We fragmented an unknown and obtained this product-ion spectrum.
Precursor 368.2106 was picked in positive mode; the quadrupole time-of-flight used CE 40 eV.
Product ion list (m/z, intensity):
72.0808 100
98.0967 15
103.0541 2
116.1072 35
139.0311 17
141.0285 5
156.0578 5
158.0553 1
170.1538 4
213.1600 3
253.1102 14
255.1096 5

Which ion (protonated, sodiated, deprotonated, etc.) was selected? [M+H]+. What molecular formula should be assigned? C19H30ClN3O2. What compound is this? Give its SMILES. CC1CN(C(C)(C)CNC(=O)NCCc2cccc(Cl)c2)CC(C)O1.
